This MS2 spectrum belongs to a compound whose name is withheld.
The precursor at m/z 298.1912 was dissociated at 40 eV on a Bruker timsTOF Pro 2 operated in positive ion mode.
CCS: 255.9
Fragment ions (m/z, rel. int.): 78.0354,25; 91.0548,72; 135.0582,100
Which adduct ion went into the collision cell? [M+H]+
Formula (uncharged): C18H23N3O
What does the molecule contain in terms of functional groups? amide, benzene ring, imidazole
Inferred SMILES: CC(C)C(c1ccccc1)N(C)C(=O)c1cn2c(n1)CCC2
